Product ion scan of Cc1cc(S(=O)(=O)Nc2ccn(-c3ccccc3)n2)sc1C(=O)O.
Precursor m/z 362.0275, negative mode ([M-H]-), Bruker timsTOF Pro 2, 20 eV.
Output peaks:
-----
[175.9847, 100] = C5H6NO2S2-
[318.0384, 88] = C14H12N3O2S2-
[362.0283, 41] = C15H12N3O4S2-
[254.0767, 15]
[141.0464, 5] = C9H5N2-
[143.0612, 2] = C9H7N2-
-----
CCS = 182.6
